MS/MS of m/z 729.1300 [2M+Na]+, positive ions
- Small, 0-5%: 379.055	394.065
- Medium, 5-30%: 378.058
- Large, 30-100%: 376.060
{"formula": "C16H17Cl2N3O2", "precursor_ion": "C32H34Cl4N6NaO4+", "instrument": "Bruker timsTOF Pro 2", "collision_energy": "stepped 20/40/60 eV", "ccs": "260.5"}
